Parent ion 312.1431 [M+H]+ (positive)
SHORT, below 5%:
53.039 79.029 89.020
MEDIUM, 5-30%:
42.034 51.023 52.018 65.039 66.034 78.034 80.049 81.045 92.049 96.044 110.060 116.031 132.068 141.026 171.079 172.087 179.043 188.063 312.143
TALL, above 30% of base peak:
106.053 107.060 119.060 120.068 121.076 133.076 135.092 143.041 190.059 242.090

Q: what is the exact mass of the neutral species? 311.1358. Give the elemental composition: C14H16F3N5. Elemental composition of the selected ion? C14H17F3N5+. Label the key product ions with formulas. 242.090 C11H11F3N3+; 190.059 C7H7F3N3+; 143.041 C6H5F2N2+; 135.092 C8H11N2+; 133.076 C8H9N2+; 121.076 C7H9N2+; 119.060 C7H7N2+; 107.060 C6H7N2+. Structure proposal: Cc1cc(C(F)(F)F)nc(N2CCC(c3ncc[nH]3)CC2)n1. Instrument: Orbitrap ID-X, MSn scans merged into one pseudo-MS2. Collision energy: NCE 20/40/45/60 merged.
